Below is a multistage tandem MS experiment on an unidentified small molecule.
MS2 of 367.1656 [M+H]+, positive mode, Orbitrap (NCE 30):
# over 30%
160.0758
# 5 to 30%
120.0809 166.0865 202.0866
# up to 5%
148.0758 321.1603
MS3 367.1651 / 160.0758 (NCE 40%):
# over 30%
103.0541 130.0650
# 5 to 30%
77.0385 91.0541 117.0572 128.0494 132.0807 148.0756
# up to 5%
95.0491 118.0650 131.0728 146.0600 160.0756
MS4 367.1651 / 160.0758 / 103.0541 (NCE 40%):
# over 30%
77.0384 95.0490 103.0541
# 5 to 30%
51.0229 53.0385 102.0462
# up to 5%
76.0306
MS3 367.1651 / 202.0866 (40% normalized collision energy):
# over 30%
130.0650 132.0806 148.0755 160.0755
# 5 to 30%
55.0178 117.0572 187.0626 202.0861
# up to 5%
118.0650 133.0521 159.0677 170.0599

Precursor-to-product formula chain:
C21H23N2O4+, minus C11H13NO3 gives C10H10NO+, minus C2H3NO gives C8H7+
C21H23N2O4+, minus C9H11NO2 gives C12H12NO2+
1. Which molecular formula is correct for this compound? C21H22N2O4
2. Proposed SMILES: COc1cccc2ccn(CCC(=O)NC(Cc3ccccc3)C(=O)O)c12
3. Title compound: EiM08-13459
